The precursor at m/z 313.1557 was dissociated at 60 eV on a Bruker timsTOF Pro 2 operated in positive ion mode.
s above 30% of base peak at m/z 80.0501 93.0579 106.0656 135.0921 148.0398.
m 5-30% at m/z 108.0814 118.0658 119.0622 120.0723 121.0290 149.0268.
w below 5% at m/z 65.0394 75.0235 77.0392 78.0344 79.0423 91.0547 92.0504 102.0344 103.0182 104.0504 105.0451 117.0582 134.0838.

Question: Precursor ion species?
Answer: [M+H]+
Question: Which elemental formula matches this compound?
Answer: C18H20N2O3
Question: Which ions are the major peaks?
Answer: 148.0398 C8H6NO2+; 135.0921 C8H11N2+; 121.0290 C7H5O2+; 118.0658 C8H8N+; 108.0814 C7H10N+; 106.0656 C7H8N+; 93.0579 C6H7N+; 80.0501 C5H6N+
Question: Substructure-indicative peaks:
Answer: 77.0392 = phenyl
Question: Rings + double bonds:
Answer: 10
Question: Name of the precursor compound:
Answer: 3-{ethyl[1-(pyridin-4-yl)propyl]carbamoyl}benzoic acid
Question: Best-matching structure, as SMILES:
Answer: CCC(c1ccncc1)N(CC)C(=O)c1cccc(C(=O)O)c1
